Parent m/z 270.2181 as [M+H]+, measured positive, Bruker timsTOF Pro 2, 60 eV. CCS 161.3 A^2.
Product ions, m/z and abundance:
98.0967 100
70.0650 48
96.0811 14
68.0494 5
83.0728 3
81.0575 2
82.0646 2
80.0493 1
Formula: C14H27N3O2
Smiles: C1C(N2CCN(C(=O)C(C)(C)O)CC2)CCCN1C
